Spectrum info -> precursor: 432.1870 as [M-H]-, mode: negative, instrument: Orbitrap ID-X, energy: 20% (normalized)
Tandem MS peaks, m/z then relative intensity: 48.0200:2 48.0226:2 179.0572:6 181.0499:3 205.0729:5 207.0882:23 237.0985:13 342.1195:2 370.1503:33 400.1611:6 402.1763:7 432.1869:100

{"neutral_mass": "433.1961", "precursor_ion": "C20H26N5O6-", "formula": "C20H27N5O6", "rdbe": "10", "name": "Sdz mks 492", "smiles": "COc1ccc(C(CO)Nc2nc3c(c(=O)n(C)c(=O)n3C)n2CCOC)cc1OC"}
